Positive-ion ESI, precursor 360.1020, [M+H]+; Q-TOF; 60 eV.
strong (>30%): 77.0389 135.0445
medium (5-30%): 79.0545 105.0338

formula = C17H17N3O4S
name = N-[(1,3-dioxaindan-5-yl)methyl]-2-[2-(2-oxopyrrolidin-1-yl)-1,3-thiazol-4-yl]acetamide
smiles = O=C(Cc1csc(N2CCCC2=O)n1)NCc1ccc2c(c1)OCO2
